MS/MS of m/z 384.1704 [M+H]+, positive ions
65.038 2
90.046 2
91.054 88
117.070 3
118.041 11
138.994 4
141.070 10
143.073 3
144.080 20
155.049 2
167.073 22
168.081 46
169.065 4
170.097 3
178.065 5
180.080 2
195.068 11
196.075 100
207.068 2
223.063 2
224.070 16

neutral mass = 383.1634
formula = C24H21N3O2
diagnostic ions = 91.054 = benzyl/tropylium
smiles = O=C(NCCc1c[nH]c2ccccc12)c1cc2occc2n1Cc1ccccc1
instrument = Orbitrap ID-X
collision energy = NCE 60%
